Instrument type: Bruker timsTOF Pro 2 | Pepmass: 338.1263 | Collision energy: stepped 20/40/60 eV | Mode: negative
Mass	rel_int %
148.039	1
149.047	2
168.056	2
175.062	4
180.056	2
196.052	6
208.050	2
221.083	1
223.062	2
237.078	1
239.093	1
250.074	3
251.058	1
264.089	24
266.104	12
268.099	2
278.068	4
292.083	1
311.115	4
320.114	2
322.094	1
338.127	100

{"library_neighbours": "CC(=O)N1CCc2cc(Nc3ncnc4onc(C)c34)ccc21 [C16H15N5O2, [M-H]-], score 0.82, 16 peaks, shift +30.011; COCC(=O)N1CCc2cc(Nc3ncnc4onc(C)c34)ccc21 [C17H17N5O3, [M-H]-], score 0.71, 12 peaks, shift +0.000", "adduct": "[M-H]-", "candidate_formulas": "C17H17N5O3 (+1.3 ppm), C9H18F5N5O3 (+1.8 ppm), C15H24F3NS2 (+9.9 ppm); 49 CHNOPSFCl formulas within 10 ppm", "formula": "C17H17N5O3", "precursor_ion": "C17H16N5O3-", "smiles": "COCC(=O)N1CCc2c(Nc3ncnc4onc(C)c34)cccc21"}
